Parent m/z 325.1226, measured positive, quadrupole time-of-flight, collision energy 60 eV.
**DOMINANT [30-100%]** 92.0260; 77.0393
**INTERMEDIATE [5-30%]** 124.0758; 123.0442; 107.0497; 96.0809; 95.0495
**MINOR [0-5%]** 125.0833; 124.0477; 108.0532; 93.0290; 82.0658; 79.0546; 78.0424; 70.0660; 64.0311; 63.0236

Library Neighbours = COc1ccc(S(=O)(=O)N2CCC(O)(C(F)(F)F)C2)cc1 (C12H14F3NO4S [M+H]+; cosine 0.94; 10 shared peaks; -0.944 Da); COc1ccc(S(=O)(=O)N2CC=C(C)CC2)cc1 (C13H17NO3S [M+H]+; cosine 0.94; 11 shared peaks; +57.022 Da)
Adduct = [M+H]+
Formula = C15H20N2O4S
Groups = lactam; methoxy; sulfonamide; benzene ring
Smiles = C=CCN1CCC(N(C)S(=O)(=O)c2ccc(OC)cc2)C1=O
